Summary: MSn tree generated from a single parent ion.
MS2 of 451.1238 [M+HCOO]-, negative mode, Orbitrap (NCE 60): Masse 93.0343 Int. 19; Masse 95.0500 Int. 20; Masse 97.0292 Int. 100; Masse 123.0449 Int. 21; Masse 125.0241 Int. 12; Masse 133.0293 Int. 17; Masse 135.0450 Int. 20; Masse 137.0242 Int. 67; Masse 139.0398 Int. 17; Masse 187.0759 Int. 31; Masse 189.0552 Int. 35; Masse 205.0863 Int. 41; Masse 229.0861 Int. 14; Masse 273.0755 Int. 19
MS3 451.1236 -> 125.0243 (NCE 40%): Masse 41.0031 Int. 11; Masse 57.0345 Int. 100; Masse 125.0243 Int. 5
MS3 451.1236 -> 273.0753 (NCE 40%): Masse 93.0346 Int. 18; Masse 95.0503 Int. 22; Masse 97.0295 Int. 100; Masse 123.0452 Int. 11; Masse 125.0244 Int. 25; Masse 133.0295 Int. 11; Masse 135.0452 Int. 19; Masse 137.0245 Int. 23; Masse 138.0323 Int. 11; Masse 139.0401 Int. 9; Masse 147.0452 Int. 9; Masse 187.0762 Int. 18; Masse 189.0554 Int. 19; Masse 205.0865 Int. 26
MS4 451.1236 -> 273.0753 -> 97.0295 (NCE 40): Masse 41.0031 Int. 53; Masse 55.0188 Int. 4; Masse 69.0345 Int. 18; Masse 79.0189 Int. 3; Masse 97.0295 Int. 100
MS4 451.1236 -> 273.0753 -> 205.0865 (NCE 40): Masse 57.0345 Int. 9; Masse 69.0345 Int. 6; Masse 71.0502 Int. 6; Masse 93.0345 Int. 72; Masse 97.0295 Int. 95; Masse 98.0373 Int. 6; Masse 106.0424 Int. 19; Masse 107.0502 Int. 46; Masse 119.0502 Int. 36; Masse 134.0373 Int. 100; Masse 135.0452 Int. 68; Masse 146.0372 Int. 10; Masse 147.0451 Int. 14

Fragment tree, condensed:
C21H23O11- -(C15H18O8)-> C6H5O3-
C21H23O11- -(C6H10O6)-> C15H13O5- -(C10H8O3)-> C5H5O2-
C21H23O11- -(C6H10O6)-> C15H13O5- -(C3O2)-> C12H13O3-
{"formula": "C20H22O9", "smiles": "OCC1OC(Oc2cc(O)c3c(c2)OC(c2ccc(O)cc2)C(O)C3)C(O)C1O", "name": "3,5-Dihydroxy-2-(4-hydroxyphenyl)-3,4-dihydro-2H-chromen-7-yl pentofuranoside"}
